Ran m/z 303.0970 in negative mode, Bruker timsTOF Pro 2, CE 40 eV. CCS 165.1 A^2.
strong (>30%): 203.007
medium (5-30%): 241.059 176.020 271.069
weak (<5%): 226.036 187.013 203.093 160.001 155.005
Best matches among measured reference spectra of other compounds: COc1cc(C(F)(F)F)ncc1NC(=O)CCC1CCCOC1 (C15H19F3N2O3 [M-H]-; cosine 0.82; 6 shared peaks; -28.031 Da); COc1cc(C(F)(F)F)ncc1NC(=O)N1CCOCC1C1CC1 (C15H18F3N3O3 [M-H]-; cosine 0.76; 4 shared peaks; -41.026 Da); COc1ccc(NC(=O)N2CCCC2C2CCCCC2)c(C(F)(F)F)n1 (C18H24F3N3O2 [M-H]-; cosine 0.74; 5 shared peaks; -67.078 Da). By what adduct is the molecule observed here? [M-H]-. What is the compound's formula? C13H15F3N2O3. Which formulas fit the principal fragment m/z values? 271.069 C12H10F3N2O2-; 241.059 C11H8F3N2O-; 203.007 C7H2F3N2O2-; 176.020 C6H3F3N2O-. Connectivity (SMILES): COc1cc(C(F)(F)F)ncc1NC(=O)C1CCCOC1.
